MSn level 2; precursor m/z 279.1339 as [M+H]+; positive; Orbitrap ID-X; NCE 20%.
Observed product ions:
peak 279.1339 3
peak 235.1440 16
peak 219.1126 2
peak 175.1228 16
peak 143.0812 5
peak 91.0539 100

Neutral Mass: 278.1267
Precursor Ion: C14H19N2O4+
Fragments: 235.1440 C13H19N2O2+, 175.1228 C11H15N2+, 143.0812 C6H11N2O2+, 91.0539 C7H7+
Formula: C14H18N2O4
Rdbe: 7
Smiles: C(=O)(OC)C1CNCCN1C(=O)OCc1ccccc1
